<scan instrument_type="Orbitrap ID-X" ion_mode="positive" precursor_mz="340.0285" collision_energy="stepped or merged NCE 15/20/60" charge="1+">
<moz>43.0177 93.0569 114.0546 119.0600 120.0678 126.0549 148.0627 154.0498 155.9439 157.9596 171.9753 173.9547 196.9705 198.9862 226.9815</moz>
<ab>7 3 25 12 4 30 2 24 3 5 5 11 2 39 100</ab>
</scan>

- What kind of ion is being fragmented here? [M+H]+
- Monoisotopic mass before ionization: 339.0219
- Which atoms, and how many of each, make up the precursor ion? C13H15BrN3O3+
- Assign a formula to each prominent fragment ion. 226.9815 C8H8BrN2O+, 198.9862 C7H8BrN2+, 154.0498 C7H8NO3+, 126.0549 C6H8NO2+, 114.0546 C5H8NO2+
- Assign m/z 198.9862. C7H8BrN2+
- What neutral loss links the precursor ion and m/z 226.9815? C5H7NO2
- Chemical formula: C13H14BrN3O3
- Count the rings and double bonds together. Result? 8
- Substructure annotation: amide; pyridine; aryl bromide
- Compound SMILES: Cc1cc(COCC(=O)N(C)c2ccc(Br)cn2)no1
